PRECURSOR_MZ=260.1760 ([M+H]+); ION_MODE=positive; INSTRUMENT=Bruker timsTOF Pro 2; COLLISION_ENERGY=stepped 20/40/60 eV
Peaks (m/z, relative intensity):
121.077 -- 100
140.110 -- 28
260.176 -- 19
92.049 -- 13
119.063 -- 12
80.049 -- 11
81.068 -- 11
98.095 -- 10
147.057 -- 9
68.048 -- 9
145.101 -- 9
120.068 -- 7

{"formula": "C15H21N3O", "smiles": "C1CCC(N)C(CC(=O)N2CCc3ccncc32)C1"}
